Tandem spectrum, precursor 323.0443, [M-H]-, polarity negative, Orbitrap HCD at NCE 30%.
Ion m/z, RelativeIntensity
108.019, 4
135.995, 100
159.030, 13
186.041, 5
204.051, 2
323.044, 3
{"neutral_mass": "324.0526", "formula": "C15H9ClN6O", "groups": "amide, nitrile, benzene ring, pyrazole, pyrimidine, aryl chloride", "smiles": "c1nn(-c2ncccn2)cc1NC(=O)c1cc(C#N)ccc1Cl"}
